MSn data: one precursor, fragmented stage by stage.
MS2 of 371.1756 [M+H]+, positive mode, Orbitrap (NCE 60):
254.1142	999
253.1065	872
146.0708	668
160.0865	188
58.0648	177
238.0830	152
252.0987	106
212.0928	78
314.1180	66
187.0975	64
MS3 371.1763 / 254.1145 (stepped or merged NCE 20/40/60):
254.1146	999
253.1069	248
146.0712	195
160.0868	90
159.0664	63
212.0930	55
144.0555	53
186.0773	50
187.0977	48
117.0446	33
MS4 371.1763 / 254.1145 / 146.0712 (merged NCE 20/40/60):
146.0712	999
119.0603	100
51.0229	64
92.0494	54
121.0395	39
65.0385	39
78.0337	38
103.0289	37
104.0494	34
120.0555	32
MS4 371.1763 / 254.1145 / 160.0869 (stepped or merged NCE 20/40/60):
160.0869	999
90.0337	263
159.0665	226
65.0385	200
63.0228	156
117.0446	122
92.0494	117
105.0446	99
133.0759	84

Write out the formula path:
C17H23N8S+, minus C5H11NS gives C12H12N7+, minus C4H4N4 gives C8H8N3+
C17H23N8S+, minus C5H11NS gives C12H12N7+, minus C3H2N4 gives C9H10N3+
{"formula": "C17H22N8S", "smiles": "CN1CCN(c2nccc(-c3cnc4nc(SCC)nn4c3C)n2)CC1"}
